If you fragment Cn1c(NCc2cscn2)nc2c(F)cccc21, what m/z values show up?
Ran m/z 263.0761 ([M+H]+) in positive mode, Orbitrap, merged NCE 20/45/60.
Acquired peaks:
263.076/100 [C12H12FN4S+] 98.006/85 [C4H4NS+] 70.995/51 116.016/30 166.078/21 [C8H9FN3+] 164.062/12 [C8H7FN3+] 165.070/11 [C8H8FN3+] 44.979/8 137.051/3 [C7H6FN2+] 178.078/2 [C9H9FN3+]
